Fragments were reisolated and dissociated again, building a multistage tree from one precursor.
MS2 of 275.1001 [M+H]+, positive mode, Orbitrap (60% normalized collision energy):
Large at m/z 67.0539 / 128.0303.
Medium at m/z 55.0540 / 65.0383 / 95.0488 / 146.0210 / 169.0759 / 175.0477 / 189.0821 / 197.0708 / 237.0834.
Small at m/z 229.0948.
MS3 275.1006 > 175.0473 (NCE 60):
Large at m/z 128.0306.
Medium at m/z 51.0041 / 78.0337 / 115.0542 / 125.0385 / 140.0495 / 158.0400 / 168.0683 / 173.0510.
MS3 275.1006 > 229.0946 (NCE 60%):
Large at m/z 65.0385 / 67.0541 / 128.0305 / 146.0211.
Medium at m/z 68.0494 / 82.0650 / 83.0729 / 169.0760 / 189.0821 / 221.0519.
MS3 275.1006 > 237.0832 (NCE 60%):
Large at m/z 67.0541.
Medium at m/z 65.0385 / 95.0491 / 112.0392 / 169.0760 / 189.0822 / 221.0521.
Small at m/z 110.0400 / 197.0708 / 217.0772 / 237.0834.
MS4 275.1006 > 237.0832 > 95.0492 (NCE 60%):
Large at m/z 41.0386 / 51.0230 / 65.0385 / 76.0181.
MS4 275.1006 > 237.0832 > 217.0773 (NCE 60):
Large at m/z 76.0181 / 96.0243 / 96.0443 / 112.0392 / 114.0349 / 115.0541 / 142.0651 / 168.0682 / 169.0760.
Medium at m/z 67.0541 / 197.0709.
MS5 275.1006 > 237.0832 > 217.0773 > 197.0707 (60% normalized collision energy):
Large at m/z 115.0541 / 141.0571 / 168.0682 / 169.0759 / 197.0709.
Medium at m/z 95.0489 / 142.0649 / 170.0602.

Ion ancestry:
C12H14F3N2O2+ -(C5H8O2)-> C7H6F3N2+
C12H14F3N2O2+ -(CH2O2)-> C11H12F3N2+
C12H14F3N2O2+ -(FH3O)-> C12H11F2N2O+ -(C6H4F2N2)-> C6H7O+
C12H14F3N2O2+ -(FH3O)-> C12H11F2N2O+ -(FH)-> C12H10FN2O+ -(FH)-> C12H9N2O+
Formula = C12H13F3N2O2
Smiles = CC1CN(c2ncccc2C(F)(F)F)CC1C(=O)O
